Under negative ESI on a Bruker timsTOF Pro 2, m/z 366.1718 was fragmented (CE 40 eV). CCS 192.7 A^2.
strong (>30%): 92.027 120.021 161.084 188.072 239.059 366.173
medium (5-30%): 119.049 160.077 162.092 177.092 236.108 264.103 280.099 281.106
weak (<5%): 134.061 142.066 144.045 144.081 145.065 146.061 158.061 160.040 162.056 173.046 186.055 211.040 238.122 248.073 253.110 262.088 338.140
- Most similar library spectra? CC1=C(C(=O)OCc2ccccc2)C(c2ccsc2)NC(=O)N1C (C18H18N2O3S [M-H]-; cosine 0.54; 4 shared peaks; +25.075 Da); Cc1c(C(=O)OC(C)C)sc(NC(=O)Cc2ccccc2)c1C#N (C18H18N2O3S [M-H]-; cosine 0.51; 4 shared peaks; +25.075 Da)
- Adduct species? [M-H]-
- Formula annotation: C22H25NO4
- For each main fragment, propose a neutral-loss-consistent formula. 239.059 C14H9NO3-; 188.072 C11H10NO2-; 177.092 C11H13O2-; 162.092 C10H12NO-; 161.084 C10H11NO-; 160.077 C10H10NO-; 120.021 C7H4O2-; 92.027 C6H4O-
- Enter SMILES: CC1CCN(C(=O)c2ccc(OC3CCOCC3)cc2)c2c(O)cccc21
- Record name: 4-methyl-1-[4-(oxan-4-yloxy)benzoyl]-1,2,3,4-tetrahydroquinolin-8-ol
